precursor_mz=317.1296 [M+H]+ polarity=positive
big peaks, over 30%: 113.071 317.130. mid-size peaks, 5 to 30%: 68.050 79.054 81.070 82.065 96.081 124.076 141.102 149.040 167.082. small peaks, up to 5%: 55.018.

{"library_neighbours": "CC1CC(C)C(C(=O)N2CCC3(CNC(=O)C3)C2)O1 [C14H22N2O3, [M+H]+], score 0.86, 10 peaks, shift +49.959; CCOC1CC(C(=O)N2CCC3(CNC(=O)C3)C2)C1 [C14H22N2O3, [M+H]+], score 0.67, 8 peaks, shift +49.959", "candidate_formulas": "C17H17FN2O3 (0.0 ppm), C10H25N2O5PS (+0.5 ppm), C10H17FN8OS (-2.2 ppm), C13H21F4O2P (+2.5 ppm); 27 CHNOPSFCl formulas within 5 ppm", "formula": "C17H17FN2O3", "fragments": "167.082 C8H11N2O2+, 149.040 C9H6FO+, 141.102 C7H13N2O+, 113.071 C5H9N2O+, 96.081 C6H10N+", "smiles": "C1NC(=O)CC12CCN(C(=O)Cc1coc3cc(F)ccc13)C2", "instrument": "Orbitrap ID-X, MSn scans merged into one pseudo-MS2", "collision_energy": "merged NCE 15/20/40/60"}
